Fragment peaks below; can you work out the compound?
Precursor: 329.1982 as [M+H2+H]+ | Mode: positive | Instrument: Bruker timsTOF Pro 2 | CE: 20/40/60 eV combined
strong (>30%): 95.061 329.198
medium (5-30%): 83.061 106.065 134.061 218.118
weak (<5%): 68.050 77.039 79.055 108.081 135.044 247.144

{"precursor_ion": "C18H25N4O2+", "fragments": "218.118 C13H16NO2+, 95.061 C5H7N2+, 83.061 C4H7N2+", "formula": "C18H22N4O2", "smiles": "Cc1cc(C)cc(C(C)NC(=O)NCC(=O)Nc2cccnc2)c1"}
